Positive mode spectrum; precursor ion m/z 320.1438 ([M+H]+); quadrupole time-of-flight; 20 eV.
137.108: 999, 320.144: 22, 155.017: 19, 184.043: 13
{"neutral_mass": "319.1354", "candidate_formulas": "C16H18F5N (+1.8 ppm), C16H21N3O2S (+3.4 ppm), C13H17N7O3 (-8.7 ppm); 43 CHNOPSFCl formulas within 10 ppm", "formula": "C16H21N3O2S", "precursor_ion": "C16H22N3O2S+", "fragments": "137.108 C8H13N2+", "smiles": "Cc1cccc(S(=O)(=O)N2CC(C)(C)C2c2nccn2C)c1"}
